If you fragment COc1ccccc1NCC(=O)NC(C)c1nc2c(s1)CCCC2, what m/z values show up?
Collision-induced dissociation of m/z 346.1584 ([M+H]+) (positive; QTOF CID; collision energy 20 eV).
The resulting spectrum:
136.076/12(C8H10NO+) 166.069/100(C9H12NS+) 168.066/5 183.096/12(C9H15N2S+) 223.091/6(C11H15N2OS+) 346.159/56(C18H24N3O2S+)
Ion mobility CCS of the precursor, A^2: 184.1
